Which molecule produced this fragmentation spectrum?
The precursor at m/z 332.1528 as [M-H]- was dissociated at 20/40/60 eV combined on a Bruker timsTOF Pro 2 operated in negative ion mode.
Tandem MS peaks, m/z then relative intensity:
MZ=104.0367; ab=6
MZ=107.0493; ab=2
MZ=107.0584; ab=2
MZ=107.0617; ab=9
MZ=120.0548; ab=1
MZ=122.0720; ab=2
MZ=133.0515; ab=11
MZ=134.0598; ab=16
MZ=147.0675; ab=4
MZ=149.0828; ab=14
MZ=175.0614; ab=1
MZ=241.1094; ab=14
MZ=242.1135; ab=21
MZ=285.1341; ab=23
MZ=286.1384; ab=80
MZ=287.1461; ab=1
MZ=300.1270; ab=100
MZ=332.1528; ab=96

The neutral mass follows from [M-H]- as 332.1528 + 1.0073 = 333.1601 Da.
Only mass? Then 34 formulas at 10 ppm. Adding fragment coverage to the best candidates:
C16H20FN5O2 -0.1 ppm, 100%
C13H21F2N5O3 -3.5 ppm, 95%
C14H25FN3O3P -5.0 ppm, 100%
C15H25ClFN3O2 -5.6 ppm, 99%
C16H23N5OS -6.8 ppm, 92%
Result: C16H20FN5O2 (-0.1 ppm, RDBE 9). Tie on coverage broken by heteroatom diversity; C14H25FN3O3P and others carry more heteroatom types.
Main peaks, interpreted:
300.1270 C15H15FN5O-, loss of methanol (CH4O)
285.1341 C15H17N4O2-, loss of CH2FN
241.1094 C13H13N4O-, loss of C3H6FNO
149.0828 C7H9N4-, loss of C9H10FNO2
147.0675 C7H7N4-, loss of C9H12FNO2
134.0598 C8H8NO-, loss of C8H11FN4O
133.0515 C6H5N4-, loss of C10H14FNO2
107.0617 C6H7N2-, loss of C10H12FN3O2
Explained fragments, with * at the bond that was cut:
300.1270 *C1CN(CC(=O)NCc2ccccc2F)CC1c1c[nH]nn1
149.0828 *CN1CC(*)C(c2c[nH]nn2)C1
147.0675 *CN1CC(*)C(c2c[nH]nn2)C1
134.0598 *C(=O)NCc1ccccc1*
It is N-[(2-fluorophenyl)methyl]-2-[(3S,4S)-3-methoxy-4-(1H-1,2,3-triazol-4-yl)pyrrolidin-1-yl]acetamide, C16H20FN5O2; SMILES string COC1CN(CC(=O)NCc2ccccc2F)CC1c1c[nH]nn1.
